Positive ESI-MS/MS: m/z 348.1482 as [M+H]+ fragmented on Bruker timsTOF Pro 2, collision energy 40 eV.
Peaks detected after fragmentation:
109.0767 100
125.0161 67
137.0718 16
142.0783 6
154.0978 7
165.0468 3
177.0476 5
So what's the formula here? C18H22ClN3O2
Moieties: amide, benzene ring, pyrazole, aryl chloride
Which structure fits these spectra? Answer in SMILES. Cc1n[nH]c(C)c1CC(=O)NC1(Cc2ccc(Cl)cc2)CCOC1
Proposed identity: N-{3-[(4-chlorophenyl)methyl]oxolan-3-yl}-2-(3,5-dimethyl-1H-pyrazol-4-yl)acetamide
